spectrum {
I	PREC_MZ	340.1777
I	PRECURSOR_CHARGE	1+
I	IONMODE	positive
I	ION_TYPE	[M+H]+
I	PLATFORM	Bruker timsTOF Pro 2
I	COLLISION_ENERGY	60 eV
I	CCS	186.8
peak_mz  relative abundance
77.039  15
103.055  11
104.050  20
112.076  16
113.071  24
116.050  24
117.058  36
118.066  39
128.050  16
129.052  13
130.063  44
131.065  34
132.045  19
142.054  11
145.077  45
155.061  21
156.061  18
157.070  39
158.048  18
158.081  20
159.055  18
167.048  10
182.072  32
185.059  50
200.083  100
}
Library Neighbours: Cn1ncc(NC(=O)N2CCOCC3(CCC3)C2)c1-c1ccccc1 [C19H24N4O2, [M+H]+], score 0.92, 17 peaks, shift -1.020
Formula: C18H21N5O2
Diagnostic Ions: 77.039 = phenyl
Groups: lactam, urea, benzene ring, pyrrolidine, pyrazole
Smiles: Cn1ncc(NC(=O)N2CCC3(CNC(=O)C3)C2)c1-c1ccccc1
